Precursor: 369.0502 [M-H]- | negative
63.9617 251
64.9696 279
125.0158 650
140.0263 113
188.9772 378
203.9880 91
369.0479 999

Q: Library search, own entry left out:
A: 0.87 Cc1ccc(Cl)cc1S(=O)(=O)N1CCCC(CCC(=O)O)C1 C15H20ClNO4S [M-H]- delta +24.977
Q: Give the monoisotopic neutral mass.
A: 370.0576
Q: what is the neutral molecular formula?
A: C16H19ClN2O2S2
Q: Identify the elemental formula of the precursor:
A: C16H18ClN2O2S2-
Q: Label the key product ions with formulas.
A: 125.0158 C7H6Cl-
Q: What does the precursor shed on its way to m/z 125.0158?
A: C9H12N2O2S2
Q: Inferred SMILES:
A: Cc1ccc(Cl)cc1S(=O)(=O)NC1CCN(Cc2ccsc2)C1
Q: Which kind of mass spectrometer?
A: Orbitrap ID-X, MSn scans merged into one pseudo-MS2
Q: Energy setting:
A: NCE 20/40/45/60 merged
